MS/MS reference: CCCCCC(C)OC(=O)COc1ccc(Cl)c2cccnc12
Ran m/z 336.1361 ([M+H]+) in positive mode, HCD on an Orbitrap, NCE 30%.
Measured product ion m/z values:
238.0267:100 192.0212:28 179.0134:18 220.0163:5 57.0699:5
